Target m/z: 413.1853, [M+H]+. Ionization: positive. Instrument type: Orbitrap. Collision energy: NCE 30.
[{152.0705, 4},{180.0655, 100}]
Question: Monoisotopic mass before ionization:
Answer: 412.1780
Question: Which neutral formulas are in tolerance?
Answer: C18H28N4O5S (0.0 ppm), C21H24F4N2O2 (+1.5 ppm), C17H26FN6O3P (-1.9 ppm), C11H25F5N8OS (-2.9 ppm), C10H28Cl2F2N10O (-3.0 ppm); 64 CHNOPSFCl formulas within 5 ppm
Question: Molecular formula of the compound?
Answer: C18H28N4O5S
Question: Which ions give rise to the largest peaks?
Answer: 180.0655 C9H10NO3+, 152.0705 C8H10NO2+
Question: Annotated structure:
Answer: Cc1cc(=O)c(OCC(=O)N2CCCN(S(=O)(=O)N3CCCC3)CC2)cn1C
